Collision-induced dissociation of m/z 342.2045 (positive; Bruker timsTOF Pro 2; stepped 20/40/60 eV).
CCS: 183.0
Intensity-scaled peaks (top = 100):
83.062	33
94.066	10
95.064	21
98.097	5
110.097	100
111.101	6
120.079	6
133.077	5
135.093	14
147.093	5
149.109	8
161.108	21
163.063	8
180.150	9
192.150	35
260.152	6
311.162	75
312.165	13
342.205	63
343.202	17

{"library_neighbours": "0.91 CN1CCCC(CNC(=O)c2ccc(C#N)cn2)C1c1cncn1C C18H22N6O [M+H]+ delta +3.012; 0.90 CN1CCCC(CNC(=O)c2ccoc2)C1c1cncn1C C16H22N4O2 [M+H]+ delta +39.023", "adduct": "[M+H]+", "candidate_formulas": "C17H23N7O (+2.4 ppm), C15H28N5O2P (-2.5 ppm), C12H23F4N7 (+6.2 ppm), C14H27N7OS (-7.5 ppm); 31 CHNOPSFCl formulas within 10 ppm", "formula": "C17H23N7O", "precursor_ion": "C17H24N7O+", "fragments": "311.162 C16H19N6O+; 192.150 C11H18N3+; 180.150 C10H18N3+; 161.108 C10H13N2+; 135.093 C8H11N2+; 110.097 C7H12N+; 94.066 C6H8N+; 83.062 C4H7N2+", "smiles": "Cc1noc2ncnc(NCC3CCCN(C)C3c3cncn3C)c12"}
